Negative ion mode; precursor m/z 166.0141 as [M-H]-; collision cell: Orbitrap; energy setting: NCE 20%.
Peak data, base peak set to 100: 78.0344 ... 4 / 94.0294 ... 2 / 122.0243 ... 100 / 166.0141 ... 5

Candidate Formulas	C5H7F2NOS (-1.6 ppm), C7H5NO4 (-2.9 ppm)
Formula	C7H5NO4
Class	Organoheterocyclic compounds > Pyridines and derivatives > Pyridinecarboxylic acids and derivatives
Smiles	C(=O)(O)c1cccnc1C(=O)O
Name	quinolinic acid
